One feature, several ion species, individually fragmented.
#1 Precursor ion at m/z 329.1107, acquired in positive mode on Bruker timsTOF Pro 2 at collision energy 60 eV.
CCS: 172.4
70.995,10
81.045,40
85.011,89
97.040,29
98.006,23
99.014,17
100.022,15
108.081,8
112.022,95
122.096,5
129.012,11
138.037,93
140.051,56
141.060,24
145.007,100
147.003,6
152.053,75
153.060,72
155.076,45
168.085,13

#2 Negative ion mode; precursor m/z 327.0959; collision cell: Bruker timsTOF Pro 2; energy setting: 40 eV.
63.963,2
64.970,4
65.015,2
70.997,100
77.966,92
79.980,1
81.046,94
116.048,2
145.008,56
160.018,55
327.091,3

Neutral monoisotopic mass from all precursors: 328.1034 from 329.1107 as [M+H]+, 328.1032 from 327.0959 as [M-H]-.
Q: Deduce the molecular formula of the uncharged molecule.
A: C13H20N4O2S2
Q: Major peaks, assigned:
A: from the [M+H]+ precursor, 153.060 C8H11NS+, 152.053 C8H10NS+, 145.007 C4H5N2O2S+, 138.037 C7H8NS+, 112.022 C5H6NS+
Q: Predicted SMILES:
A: Cn1cc(S(=O)(=O)NCCc2csc(C(C)(C)C)n2)cn1
